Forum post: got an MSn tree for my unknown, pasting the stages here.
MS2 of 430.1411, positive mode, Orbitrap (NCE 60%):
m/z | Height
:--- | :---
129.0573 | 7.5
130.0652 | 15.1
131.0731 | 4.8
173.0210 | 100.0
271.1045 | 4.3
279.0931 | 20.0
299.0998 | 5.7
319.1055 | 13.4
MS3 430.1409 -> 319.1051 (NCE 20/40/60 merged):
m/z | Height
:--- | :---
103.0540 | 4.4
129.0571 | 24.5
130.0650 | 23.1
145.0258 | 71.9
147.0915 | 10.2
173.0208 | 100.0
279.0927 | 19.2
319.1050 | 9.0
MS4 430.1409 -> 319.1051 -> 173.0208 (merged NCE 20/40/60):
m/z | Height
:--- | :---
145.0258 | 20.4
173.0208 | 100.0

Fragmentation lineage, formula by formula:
C19H23F3N3O3S+ -(C2H9NO2S)-> C17H14F3N2O+ -(C9H10N2)-> C8H4F3O+
1. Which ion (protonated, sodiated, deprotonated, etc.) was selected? [M+NH4]+
2. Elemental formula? C19H19F3N2O3S
3. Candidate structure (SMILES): CCS(=O)(=O)N1CCCc2cc(NC(=O)c3ccccc3C(F)(F)F)ccc21
